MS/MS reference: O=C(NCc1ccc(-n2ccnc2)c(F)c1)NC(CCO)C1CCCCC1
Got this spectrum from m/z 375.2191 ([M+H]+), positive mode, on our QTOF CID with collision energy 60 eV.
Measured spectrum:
High: m/z 176.075 218.073
Mid: m/z 148.056 175.067 192.094
Low: m/z 156.069 162.059 163.067
